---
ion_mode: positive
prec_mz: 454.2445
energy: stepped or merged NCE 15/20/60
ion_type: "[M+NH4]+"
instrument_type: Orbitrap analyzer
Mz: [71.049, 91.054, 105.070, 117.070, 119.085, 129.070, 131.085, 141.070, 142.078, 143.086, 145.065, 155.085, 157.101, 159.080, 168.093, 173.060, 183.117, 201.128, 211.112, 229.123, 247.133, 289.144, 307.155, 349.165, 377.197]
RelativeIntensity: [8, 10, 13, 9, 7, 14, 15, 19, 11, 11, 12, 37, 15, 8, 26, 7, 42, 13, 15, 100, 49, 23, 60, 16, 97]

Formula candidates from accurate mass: C23H32O8 (+2.2 ppm), C15H27F3N10S (+3.2 ppm), C19H36F4O2S2 (+3.2 ppm), C20H35F2N2O2PS (-4.2 ppm); 67 CHNOPSFCl formulas within 5 ppm. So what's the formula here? C23H32O8. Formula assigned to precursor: C23H36NO8+. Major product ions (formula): 377.197 C21H29O6+, 307.155 C17H23O5+, 289.144 C17H21O4+, 247.133 C15H19O3+, 229.123 C15H17O2+. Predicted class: Lipids and lipid-like molecules > Prenol lipids > Terpene lactones. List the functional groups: ester; lactone. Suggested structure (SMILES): C(OC(=O)C(C)C)C1=C(C(C)CCCOC(C)=O)C(OC(C)=O)C2C(=C)C(=O)OC2C1.
